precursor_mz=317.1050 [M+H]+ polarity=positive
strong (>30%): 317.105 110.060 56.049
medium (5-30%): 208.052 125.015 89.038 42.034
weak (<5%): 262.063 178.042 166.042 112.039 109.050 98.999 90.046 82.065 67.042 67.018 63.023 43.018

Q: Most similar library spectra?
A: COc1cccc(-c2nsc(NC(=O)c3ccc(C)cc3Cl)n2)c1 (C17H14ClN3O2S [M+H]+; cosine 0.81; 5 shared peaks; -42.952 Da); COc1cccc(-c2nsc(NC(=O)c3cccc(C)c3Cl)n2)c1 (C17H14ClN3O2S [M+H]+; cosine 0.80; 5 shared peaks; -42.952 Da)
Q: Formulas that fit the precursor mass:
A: C16H17N2O3P (+0.1 ppm), C12H22F2O3S2 (-0.4 ppm), C17H17ClN2O2 (-0.4 ppm), C12H17ClF4N2O (+3.7 ppm); 26 CHNOPSFCl formulas within 5 ppm
Q: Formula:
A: C17H17ClN2O2
Q: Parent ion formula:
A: C17H18ClN2O2+
Q: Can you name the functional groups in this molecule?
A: amide; benzene ring; pyridine; aryl chloride
Q: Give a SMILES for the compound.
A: C1C(Oc2ccnc(C)c2)CN1C(=O)Cc1ccc(Cl)cc1
Q: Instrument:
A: Orbitrap ID-X, MSn scans merged into one pseudo-MS2
Q: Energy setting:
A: NCE 20/30/40/60 merged
